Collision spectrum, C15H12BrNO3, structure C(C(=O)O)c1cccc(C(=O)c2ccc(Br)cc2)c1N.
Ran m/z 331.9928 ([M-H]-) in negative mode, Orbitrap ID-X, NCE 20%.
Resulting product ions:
288.0017 ... 100 C14H11BrNO-; 78.9183 ... 43 Br-; 180.0659 ... 8 C9H10NO3-; 208.0759 ... 6 C14H10NO-; 260.0060 ... 4 C13H11BrN-; 285.9860 ... 3 C14H9BrNO-
